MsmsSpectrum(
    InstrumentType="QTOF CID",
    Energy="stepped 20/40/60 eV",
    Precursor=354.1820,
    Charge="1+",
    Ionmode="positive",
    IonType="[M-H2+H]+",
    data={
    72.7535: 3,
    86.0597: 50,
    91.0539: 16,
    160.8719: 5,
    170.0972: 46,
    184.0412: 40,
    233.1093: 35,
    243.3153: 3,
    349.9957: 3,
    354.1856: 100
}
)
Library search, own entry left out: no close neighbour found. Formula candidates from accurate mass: C20H25N3O3 (+2.2 ppm), C18H30NO4P (-2.5 ppm), C18H24F3N3O (+9.1 ppm); 43 CHNOPSFCl formulas within 10 ppm. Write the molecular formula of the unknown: C20H25N3O3. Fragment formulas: 170.0972 C12H12N+; 91.0539 C7H7+; 86.0597 C4H8NO+. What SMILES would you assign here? Cc1nc(C2CN(C(=O)C3CCC(c4ccccc4)CC3)CCO2)no1.
